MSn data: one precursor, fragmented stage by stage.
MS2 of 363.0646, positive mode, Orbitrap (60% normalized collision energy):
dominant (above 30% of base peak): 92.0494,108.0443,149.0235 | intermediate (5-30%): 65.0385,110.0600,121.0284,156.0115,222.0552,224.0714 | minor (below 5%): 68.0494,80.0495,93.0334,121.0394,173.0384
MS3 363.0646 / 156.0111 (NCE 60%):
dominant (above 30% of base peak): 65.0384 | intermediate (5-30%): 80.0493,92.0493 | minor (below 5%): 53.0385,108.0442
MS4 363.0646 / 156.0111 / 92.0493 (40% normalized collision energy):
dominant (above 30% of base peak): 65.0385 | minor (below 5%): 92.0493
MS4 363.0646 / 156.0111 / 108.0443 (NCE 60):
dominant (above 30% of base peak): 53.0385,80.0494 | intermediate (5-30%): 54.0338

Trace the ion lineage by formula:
C16H15N2O6S+, minus C10H9NO4 gives C6H6NO2S+, minus O2S gives C6H6N+
C16H15N2O6S+, minus C10H9NO4 gives C6H6NO2S+, minus OS gives C6H6NO+
1. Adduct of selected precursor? [M+H]+
2. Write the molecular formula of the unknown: C16H14N2O6S
3. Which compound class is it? Benzene and substituted derivatives / Anilides
4. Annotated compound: Phthalylsulfacetamide
5. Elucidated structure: CC(=O)NS(=O)(=O)c1ccc(NC(=O)c2ccccc2C(=O)O)cc1
